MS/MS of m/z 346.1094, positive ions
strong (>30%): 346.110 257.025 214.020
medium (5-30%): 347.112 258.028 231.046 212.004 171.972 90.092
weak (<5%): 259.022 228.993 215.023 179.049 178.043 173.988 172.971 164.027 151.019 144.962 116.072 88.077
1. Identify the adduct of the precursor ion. [M+H]+
2. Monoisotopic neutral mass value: 345.1011
3. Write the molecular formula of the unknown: C15H21Cl2N3O2
4. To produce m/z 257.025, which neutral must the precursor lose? C4H11NO
5. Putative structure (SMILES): C(=O)(NC1CCN(c2ccc(Cl)cc2Cl)C1)N(C)C(C)CO
6. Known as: 1-[1-(2,4-dichlorophenyl)pyrrolidin-3-yl]-3-[(2S)-1-hydroxypropan-2-yl]-3-methylurea
7. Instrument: Bruker timsTOF Pro 2
8. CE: 20/40/60 eV combined
9. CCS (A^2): 179.5
